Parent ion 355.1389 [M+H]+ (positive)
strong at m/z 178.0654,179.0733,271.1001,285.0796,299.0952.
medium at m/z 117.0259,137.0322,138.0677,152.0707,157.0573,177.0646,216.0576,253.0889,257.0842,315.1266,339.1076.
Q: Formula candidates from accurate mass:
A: C9H17F3N10S (+1.6 ppm), C12H23ClN4O6 (+2.9 ppm), C16H17F3N4O2 (+3.6 ppm); 42 CHNOPSFCl formulas within 5 ppm
Q: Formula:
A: C16H17F3N4O2
Q: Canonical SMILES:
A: COc1ccc(Nc2ncc(C(F)(F)F)c(NC3CC3)n2)cc1OC
Q: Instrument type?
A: Orbitrap ID-X
Q: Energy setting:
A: NCE 60
